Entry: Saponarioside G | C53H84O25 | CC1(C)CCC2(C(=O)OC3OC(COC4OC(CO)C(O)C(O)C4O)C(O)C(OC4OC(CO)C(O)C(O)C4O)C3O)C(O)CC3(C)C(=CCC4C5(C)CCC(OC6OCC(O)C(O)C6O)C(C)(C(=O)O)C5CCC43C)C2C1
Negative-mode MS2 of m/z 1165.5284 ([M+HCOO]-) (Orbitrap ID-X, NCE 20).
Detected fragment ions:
strong (>30%): 305.086 633.363
medium (5-30%): 125.024
